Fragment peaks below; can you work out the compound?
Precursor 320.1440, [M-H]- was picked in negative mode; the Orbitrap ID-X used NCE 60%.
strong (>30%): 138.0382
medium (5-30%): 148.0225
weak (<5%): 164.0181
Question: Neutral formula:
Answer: C16H23N3O2S
Question: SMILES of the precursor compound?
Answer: Cc1ccc2c(c1)NC(=O)C(CC(=O)NCCCN(C)C)S2
